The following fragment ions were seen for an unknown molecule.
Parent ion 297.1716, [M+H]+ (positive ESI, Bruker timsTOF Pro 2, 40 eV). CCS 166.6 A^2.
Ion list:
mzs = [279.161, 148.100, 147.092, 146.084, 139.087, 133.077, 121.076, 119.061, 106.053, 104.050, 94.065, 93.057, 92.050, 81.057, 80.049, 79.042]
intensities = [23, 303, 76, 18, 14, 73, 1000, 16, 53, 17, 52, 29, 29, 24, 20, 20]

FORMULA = C17H20N4O
SMILES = CN(C)c1ccnc(C(=O)N2CCN(C)c3ccccc32)c1
